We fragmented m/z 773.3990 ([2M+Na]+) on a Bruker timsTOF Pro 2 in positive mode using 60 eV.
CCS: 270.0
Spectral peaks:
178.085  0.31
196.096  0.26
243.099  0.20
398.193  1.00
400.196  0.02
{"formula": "C21H29NO5", "fragments": "398.193 C21H29NNaO5+, 196.096 C8H15NNaO3+, 178.085 C8H13NNaO2+", "groups": "carboxylic acid; amide; methoxy; benzene ring", "name": "3-[2-(6-methoxy-1,2,3,4-tetrahydronaphthalen-1-yl)-N-(oxan-4-yl)acetamido]propanoic acid", "smiles": "COc1ccc2c(c1)CCCC2CC(=O)N(CCC(=O)O)C1CCOCC1"}
